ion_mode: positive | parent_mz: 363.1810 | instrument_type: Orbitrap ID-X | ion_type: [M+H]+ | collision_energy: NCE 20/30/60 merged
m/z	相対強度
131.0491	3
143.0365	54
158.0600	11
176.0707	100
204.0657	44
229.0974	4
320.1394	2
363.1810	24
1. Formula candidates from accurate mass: C16H23ClN8 (+0.8 ppm), C17H27FO7 (-1.0 ppm), C21H22N4O2 (-1.5 ppm), C18H28F2O3S (+2.8 ppm), C10H24F2N6O6 (+3.3 ppm); 33 CHNOPSFCl formulas within 5 ppm
2. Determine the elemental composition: C21H22N4O2
3. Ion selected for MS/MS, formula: C21H23N4O2+
4. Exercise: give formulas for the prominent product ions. 229.0974 C13H13N2O2+, 158.0600 C10H8NO+, 143.0365 C9H5NO+
5. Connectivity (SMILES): COc1nc(C(=O)N2CCN(c3cnccc3C)CC2)cc2ccccc12
